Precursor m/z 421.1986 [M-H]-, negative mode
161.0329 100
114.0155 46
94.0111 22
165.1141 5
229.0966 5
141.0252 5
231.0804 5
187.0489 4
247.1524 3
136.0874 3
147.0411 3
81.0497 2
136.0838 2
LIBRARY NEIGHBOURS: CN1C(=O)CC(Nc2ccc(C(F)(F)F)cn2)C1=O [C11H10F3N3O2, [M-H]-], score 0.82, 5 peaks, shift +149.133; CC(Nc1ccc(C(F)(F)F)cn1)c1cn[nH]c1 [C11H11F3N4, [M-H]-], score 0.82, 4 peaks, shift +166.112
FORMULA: C20H25F3N6O
PRECURSOR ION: C20H24F3N6O-
SMILES: O=C(NCc1nnc2n1CCCCC2)C1CCN(c2ccc(C(F)(F)F)cn2)CC1
INSTRUMENT: Bruker timsTOF Pro 2
COLLISION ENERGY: 60 eV
CCS: 206.0
